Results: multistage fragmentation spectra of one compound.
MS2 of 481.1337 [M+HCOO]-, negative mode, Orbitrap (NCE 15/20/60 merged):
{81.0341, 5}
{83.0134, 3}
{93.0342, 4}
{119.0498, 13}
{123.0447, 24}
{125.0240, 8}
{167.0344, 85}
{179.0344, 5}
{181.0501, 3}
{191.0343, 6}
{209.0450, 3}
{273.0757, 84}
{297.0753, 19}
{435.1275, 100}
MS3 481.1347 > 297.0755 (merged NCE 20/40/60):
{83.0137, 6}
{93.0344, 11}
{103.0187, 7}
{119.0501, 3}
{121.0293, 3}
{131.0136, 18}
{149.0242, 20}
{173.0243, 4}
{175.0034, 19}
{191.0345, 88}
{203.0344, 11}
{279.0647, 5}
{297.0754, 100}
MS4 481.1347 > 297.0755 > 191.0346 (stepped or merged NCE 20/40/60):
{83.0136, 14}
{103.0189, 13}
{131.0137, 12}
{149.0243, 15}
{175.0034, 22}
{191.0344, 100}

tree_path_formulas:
C22H25O12- -(C5H12O7)-> C17H13O5- -(C7H6O)-> C10H7O4-
Proposed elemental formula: C21H24O10. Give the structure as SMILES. O=C(CCc1ccc(O)cc1)c1c(O)cc(OC2OC(CO)C(O)C(O)C2O)cc1O. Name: Trilobatin.
